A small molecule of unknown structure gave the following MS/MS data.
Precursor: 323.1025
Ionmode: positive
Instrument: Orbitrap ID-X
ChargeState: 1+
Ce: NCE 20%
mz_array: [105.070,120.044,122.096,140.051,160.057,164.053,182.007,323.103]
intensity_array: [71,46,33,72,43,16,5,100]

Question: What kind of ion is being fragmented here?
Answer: [M+H]+
Question: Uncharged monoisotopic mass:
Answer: 322.0951
Question: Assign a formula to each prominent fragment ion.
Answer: 182.007 C8H5FNOS+; 164.053 C9H10NS+; 160.057 C7H8F2NO+; 140.051 C7H7FNO+; 122.096 C8H12N+; 120.044 C7H6NO+; 105.070 C8H9+
Question: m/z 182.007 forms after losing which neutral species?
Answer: C8H12FN
Question: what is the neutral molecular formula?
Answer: C16H16F2N2OS
Question: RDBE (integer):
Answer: 9
Question: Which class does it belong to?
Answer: N-phenylthioureas
Question: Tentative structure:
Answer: FC(F)Oc1ccccc1NC(=S)NCCc1ccccc1
